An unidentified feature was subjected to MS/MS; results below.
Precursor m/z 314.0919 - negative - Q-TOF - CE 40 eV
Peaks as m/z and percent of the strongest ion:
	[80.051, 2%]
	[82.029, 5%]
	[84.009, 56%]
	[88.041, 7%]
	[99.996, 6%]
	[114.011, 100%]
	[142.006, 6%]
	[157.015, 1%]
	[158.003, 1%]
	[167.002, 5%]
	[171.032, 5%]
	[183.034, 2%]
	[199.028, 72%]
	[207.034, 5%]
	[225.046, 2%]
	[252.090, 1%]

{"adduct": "[M-H]-", "formula": "C13H18ClN3O4", "smiles": "N1(C(=O)c2cc(Cl)cn2C)CC(O)C(N(C)CC(=O)O)C1"}
